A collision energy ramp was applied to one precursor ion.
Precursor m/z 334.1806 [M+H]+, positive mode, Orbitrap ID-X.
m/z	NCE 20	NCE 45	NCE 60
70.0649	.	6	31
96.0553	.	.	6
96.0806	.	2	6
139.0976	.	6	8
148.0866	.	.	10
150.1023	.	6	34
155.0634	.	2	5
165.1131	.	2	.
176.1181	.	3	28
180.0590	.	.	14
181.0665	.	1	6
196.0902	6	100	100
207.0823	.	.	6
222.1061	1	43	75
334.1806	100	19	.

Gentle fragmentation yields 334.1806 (C15H24N7S+) as the main ion, while stronger fragmentation makes 196.0902 (C9H14N3S+) the main ion.
What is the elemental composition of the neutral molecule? C15H23N7S. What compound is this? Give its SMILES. n1ccnn1CCN1CCN(c2cc(CC)nc(SC)n2)CC1.
